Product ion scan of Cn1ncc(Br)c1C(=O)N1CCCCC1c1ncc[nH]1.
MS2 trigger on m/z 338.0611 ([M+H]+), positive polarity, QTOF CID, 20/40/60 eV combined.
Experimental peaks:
Big peaks (> 30 %): 186.951, 338.061
Mid-size peaks (5–30 %): 80.037, 81.045, 84.081, 107.061, 135.092, 178.098, 269.004
Small peaks (≤ 5 %): 108.068, 119.061, 120.068, 131.945, 133.076, 270.024
